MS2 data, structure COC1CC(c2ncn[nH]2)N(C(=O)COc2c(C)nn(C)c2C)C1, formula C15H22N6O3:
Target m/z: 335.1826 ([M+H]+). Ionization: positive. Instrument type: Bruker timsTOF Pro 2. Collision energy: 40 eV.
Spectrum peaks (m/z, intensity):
{68.051, 428} = C4H6N+
{83.049, 543} = C5H7O+
{97.051, 622} = C3H5N4+
{98.061, 999} = C5H8NO+
{100.076, 831} = C5H10NO+
{110.060, 284} = C6H8NO+
{119.048, 577}
{120.056, 394} = C6H6N3+
{123.092, 236} = C7H11N2+
{125.072, 262} = C6H9N2O+
{135.067, 492} = C6H7N4+
{137.083, 844} = C6H9N4+
{139.087, 420} = C7H11N2O+
{149.073, 328} = C8H9N2O+
{167.091, 414}
{169.109, 716} = C7H13N4O+
Ion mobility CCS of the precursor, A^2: 180.0
